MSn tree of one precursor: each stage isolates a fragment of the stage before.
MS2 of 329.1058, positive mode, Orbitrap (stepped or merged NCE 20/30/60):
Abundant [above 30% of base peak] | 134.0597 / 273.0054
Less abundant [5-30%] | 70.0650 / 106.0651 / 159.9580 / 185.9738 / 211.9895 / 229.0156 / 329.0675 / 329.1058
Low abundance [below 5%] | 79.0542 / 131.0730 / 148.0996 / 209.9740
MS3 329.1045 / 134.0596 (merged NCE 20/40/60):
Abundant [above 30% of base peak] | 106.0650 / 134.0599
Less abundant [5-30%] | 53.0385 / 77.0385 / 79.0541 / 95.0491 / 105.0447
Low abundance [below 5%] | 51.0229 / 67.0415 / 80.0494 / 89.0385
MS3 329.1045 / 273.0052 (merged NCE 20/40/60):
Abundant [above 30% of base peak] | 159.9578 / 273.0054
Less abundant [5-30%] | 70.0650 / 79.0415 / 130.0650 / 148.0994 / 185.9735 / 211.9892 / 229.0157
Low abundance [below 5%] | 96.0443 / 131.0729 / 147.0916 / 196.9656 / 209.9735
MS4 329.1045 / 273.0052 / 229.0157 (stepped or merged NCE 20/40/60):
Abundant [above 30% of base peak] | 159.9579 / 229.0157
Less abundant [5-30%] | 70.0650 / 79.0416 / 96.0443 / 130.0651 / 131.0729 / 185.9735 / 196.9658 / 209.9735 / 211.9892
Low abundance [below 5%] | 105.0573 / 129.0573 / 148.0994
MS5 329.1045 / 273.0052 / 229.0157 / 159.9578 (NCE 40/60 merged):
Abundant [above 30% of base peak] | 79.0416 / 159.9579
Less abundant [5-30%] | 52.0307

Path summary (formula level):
C18H18ClN2O2+, minus C10H10ClNO gives C8H8NO+
Q: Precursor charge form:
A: [M+H]+
Q: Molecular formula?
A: C18H17ClN2O2
Q: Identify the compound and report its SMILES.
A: c1(C(=O)N2CCCC(=O)c3cc(Cl)ccc32)ccc(N)cc1C
